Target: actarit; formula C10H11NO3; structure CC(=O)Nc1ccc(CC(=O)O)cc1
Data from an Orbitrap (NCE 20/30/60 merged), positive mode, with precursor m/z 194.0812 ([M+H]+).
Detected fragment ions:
{43.0177, 0.07} C2H3O+ | {79.0538, 0.05} C6H7+ | {95.0487, 0.03} | {106.0647, 1.00} C7H8N+ | {148.0754, 0.68} C9H10NO+ | {152.0703, 0.03} C8H10NO2+ | {194.0811, 0.28} C10H12NO3+
